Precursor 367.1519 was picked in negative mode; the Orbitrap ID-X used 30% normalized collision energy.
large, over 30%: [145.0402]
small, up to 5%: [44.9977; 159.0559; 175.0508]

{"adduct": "[M-H]-", "candidate_formulas": "C18H20N6O3 (-1.4 ppm), C13H23F3N6OS (-3.9 ppm), C20H29ClO2S (+4.1 ppm); 42 CHNOPSFCl formulas within 5 ppm", "formula": "C18H20N6O3", "precursor_ion": "C18H19N6O3-", "fragments": "175.0508 C9H7N2O2-; 145.0402 C8H5N2O-", "groups": "amide, alcohol, benzene ring, piperazine, imidazole, pyrimidine", "smiles": "O=C(C(O)C(O)c1nc2ccccc2[nH]1)N1CCN(c2ncccn2)CC1"}
